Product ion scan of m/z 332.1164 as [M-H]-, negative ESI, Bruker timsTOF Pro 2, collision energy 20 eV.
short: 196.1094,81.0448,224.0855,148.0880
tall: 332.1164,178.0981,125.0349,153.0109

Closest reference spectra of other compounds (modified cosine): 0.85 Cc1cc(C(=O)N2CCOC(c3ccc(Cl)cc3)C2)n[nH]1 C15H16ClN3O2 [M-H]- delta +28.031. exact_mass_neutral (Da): 333.1244. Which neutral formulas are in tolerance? C15H24FNO2S2 (+1.3 ppm), C17H20ClN3O2 (-2.2 ppm), C11H25Cl2N3O4 (+4.4 ppm), C11H22ClF2N3O4 (-9.0 ppm), C10H22F3N5S2 (-9.6 ppm); 56 CHNOPSFCl formulas within 10 ppm. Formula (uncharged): C17H20ClN3O2. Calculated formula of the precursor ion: C17H19ClN3O2-. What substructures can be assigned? amide, benzene ring, morpholine, imidazole, aryl chloride. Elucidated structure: Cc1[nH]cnc1C(=O)N1CC(c2cccc(Cl)c2)OCC1(C)C.
